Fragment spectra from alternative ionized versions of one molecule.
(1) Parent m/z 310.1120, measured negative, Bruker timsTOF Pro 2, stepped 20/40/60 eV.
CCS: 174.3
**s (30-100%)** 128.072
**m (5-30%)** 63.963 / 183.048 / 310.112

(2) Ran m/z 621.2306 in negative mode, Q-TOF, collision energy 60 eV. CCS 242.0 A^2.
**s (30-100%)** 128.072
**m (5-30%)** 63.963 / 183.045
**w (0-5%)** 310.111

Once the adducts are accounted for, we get 311.1193 from 310.1120 as [M-H]-; 311.1189 from 621.2306 as [2M-H]-.
What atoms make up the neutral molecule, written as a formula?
C15H21NO4S
Fragment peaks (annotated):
from the [2M-H]- precursor, 128.072 C6H10NO2-; 63.963 O2S-
Translate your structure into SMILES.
CCc1ccc(CS(=O)(=O)N2CCCCC2C(=O)O)cc1
Compound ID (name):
(2S)-1-[(4-ethylphenyl)methanesulfonyl]piperidine-2-carboxylic acid
